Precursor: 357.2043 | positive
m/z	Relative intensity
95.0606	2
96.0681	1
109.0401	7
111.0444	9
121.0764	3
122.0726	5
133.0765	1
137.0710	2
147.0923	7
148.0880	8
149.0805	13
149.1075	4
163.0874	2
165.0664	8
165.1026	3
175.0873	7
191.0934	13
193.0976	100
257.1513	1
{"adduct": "[M+H]+", "candidate_formulas": "C18H24N6O2 (+2.7 ppm), C20H30F2OS (-4.3 ppm), C22H28O4 (-4.9 ppm), C17H34ClFO2S (+5.1 ppm), C13H24F4N6O (+6.3 ppm); 47 CHNOPSFCl formulas within 10 ppm", "formula": "C18H24N6O2", "precursor_ion": "C18H25N6O2+", "fragments": "193.0976 C10H13N2O2+, 191.0934 C9H11N4O+, 175.0873 C10H11N2O+, 165.0664 C8H9N2O2+, 148.0880 C8H10N3+, 147.0923 C9H11N2+, 111.0444 C6H7O2+, 109.0401 C5H5N2O+", "smiles": "Cn1ccnc1C1OCCCC1C(=O)N1CCN(c2ncccn2)CC1", "instrument": "Bruker timsTOF Pro 2", "collision_energy": "40 eV", "ccs": "186.1"}
